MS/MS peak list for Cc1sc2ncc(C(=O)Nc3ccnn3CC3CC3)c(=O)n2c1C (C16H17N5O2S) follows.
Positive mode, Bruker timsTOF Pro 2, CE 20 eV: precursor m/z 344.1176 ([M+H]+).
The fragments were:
207.023 100
344.118 81
290.071 42
272.060 32
209.019 8
164.082 5
292.067 3
